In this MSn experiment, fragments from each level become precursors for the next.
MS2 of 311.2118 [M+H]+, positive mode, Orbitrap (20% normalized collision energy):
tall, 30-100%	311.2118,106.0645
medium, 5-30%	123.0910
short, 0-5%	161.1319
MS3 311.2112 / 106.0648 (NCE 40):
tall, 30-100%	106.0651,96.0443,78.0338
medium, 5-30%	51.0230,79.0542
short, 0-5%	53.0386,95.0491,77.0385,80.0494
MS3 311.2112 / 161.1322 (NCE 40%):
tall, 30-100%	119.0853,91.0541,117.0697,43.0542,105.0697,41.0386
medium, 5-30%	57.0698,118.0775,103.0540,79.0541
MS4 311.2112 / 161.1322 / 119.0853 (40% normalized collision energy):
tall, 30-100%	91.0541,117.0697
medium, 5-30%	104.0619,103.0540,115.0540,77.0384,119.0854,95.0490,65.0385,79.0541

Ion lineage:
C20H27N2O+, minus C13H19NO gives C7H8N+
C20H27N2O+, minus C8H10N2O gives C12H17+, minus C3H6 gives C9H11+
formula	C20H26N2O
smiles	CC(C)Cc1ccc(C(C)C(=O)NCCc2ccccn2)cc1
name	2-[4-(2-methylpropyl)phenyl]-N-[2-(pyridin-2-yl)ethyl]propanamide
